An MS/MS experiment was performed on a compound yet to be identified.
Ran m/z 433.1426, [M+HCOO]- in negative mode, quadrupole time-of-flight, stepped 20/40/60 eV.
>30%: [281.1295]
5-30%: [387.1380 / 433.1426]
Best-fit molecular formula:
C20H24N2O4S
Resolved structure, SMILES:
CC1Cc2cc(-c3ccc(CNC(=O)NCCS(C)(=O)=O)cc3)ccc2O1
